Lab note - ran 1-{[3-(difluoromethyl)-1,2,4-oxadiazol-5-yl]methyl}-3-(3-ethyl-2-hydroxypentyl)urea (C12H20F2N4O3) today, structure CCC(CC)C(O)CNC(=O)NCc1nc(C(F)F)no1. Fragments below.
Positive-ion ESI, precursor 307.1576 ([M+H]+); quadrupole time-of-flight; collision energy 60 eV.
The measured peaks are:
strong (>30%): 121.0216 [C3H3F2N2O+]
medium (5-30%): 119.0059 [C3HF2N2O+] 133.0209 [C4H3F2N2O+] 176.0259 114.1276 [C7H16N+] 101.0159 107.0724
weak (<5%): 71.0861 [C5H11+] 73.0204 [C2H2FN2+] 112.1140 [C7H14N+] 82.0641 [C5H8N+] 97.1012 [C7H13+]
